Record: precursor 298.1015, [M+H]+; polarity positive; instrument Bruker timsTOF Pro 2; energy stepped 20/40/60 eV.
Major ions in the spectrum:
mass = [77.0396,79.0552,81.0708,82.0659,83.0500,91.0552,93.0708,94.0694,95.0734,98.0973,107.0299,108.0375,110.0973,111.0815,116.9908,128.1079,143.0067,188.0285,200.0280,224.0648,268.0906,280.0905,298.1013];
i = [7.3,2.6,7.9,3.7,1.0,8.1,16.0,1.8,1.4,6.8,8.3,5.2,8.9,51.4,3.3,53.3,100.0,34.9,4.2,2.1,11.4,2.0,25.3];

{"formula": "C15H17ClFNO2", "groups": "amide, benzene ring, aryl fluoride, aryl chloride", "smiles": "Clc1cccc(CC(=O)NC2CC23CCOCC3)c1F"}
